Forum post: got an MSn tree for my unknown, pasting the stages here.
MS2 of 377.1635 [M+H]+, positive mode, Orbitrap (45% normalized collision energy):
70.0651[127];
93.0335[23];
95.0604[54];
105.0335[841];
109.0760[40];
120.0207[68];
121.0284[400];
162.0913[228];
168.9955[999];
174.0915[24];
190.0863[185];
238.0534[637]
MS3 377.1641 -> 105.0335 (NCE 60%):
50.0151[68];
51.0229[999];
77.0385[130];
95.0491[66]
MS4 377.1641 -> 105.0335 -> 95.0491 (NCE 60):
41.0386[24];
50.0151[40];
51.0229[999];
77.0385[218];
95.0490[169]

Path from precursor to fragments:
C18H25N4O3S+ -(C11H20N4O2S)-> C7H5O+
Elemental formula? C18H24N4O3S. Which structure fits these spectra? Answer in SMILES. Cn1cc(CCCNC(=O)c2cccc(S(=O)(=O)N3CCCC3)c2)cn1.
